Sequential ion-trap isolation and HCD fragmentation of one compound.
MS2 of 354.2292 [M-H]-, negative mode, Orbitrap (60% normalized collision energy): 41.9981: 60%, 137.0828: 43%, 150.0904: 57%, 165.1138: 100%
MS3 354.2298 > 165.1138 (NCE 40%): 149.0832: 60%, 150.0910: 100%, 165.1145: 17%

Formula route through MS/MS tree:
C20H28N5O- -(C12H15NO)-> C8H13N4-
Chemical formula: C20H29N5O
Write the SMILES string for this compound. CC(C)(C(=O)N1CCC(c2nc(N(C)C)n[nH]2)CC1)c1ccc(C)cc1
